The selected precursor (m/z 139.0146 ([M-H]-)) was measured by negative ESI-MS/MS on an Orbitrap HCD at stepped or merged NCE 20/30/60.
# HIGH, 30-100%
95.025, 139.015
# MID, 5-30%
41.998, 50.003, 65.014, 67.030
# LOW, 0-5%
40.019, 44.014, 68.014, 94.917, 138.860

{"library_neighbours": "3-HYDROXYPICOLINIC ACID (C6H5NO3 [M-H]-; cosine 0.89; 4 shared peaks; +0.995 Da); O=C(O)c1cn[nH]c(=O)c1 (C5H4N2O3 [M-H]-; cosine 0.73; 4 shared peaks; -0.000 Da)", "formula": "C5H4N2O3", "smiles": "O=C(O)c1c[nH]c(=O)cn1", "name": "5-hydroxypyrazine-2-carboxylic acid"}
